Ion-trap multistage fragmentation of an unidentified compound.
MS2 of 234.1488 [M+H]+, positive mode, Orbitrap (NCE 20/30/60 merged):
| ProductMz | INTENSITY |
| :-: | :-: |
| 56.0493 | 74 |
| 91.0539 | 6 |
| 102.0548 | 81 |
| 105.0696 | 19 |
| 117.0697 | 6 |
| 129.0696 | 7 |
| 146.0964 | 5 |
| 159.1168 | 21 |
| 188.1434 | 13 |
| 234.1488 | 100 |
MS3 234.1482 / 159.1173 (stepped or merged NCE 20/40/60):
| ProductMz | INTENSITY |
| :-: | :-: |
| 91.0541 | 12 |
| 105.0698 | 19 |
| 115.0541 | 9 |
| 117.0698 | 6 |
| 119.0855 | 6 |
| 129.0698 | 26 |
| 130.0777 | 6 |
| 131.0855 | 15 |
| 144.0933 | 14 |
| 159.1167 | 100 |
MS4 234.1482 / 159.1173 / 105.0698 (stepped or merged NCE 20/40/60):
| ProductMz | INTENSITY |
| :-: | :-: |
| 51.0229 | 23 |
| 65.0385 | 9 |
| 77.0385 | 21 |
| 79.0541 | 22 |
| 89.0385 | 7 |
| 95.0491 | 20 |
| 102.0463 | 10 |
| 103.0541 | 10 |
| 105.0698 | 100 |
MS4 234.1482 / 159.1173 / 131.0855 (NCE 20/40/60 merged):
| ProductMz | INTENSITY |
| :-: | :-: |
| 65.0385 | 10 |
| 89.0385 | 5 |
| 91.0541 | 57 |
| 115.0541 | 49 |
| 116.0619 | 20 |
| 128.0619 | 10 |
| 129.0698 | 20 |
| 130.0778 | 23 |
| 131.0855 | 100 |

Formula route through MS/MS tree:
C14H20NO2+, minus C2H5NO2 gives C12H15+, minus C4H6 gives C8H9+
C14H20NO2+, minus C2H5NO2 gives C12H15+, minus C2H4 gives C10H11+
What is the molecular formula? C14H19NO2
Output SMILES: c1(C)ccccc1C1CC(C)N(CC(=O)O)C1
